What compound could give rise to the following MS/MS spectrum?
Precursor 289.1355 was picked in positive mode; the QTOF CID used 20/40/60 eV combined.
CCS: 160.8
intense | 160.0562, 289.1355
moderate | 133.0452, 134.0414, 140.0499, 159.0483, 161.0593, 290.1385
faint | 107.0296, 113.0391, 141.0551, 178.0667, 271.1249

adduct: [M+H]+
neutral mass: 288.1274
precursor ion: C16H18FN2O2+
fragments: 160.0562 C10H7FN+, 159.0483 C10H6FN+, 140.0499 C10H6N+
formula: C16H17FN2O2
rdbe: 9
groups: carboxylic acid; tertiary amine; benzene ring; pyridine; piperidine; aryl fluoride
smiles: O=C(O)C1CCCN(Cc2cc(F)cc3cccnc23)C1
